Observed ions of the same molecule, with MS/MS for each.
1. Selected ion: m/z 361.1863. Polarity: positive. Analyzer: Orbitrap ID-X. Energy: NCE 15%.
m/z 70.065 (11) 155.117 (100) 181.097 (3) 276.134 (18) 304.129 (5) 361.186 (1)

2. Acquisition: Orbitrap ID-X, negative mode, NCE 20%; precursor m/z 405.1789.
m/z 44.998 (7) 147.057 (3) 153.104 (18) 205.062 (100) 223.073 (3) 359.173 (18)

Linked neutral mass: 360.1790 from 361.1863 as [M+H]+; 360.1807 from 405.1789 as [M+HCOO]-
{"formula": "C18H24N4O4", "fragments": "from the [M+H]+ precursor, 304.129 C15H18N3O4+; 276.134 C14H18N3O3+; 155.117 C8H15N2O+; 70.065 C4H8N+", "smiles": "NC(=O)COc1cccc(CNC(=O)N2CCCC2C(=O)NC2CC2)c1"}
